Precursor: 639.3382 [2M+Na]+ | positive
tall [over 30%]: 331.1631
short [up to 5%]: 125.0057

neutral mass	308.1736
formula	C16H24N2O4
fragments	331.1631 C16H24N2NaO4+
rdbe	6
instrument	Bruker timsTOF Pro 2
collision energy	60 eV
ccs	246.6
